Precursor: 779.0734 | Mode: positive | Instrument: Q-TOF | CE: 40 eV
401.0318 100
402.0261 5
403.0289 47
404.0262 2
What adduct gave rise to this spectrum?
[2M+Na]+
Exact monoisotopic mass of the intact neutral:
378.0417
Neutral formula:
C15H14ClF3N2O2S
